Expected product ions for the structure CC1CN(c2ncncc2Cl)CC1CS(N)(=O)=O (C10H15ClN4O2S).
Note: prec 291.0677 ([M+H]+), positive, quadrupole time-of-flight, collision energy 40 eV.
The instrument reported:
STRONG (>30%): [176.1182 [C10H14N3+]]
MEDIUM (5-30%): [142.0167 [C5H5ClN3+], 291.0674 [C10H16ClN4O2S+], 196.0644 [C9H11ClN3+], 143.0241, 170.0480 [C7H9ClN3+], 134.0713 [C7H8N3+], 155.0239]
